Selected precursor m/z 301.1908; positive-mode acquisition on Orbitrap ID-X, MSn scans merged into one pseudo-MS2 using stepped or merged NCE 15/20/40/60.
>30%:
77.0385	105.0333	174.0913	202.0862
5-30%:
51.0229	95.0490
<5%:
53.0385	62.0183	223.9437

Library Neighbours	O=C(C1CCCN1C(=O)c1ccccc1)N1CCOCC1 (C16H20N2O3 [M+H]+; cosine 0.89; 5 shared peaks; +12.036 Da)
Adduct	[M+H]+
Neutral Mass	300.1838
Formula	C18H24N2O2
Smiles	CC1CCN(C(=O)C2CCCN2C(=O)c2ccccc2)CC1
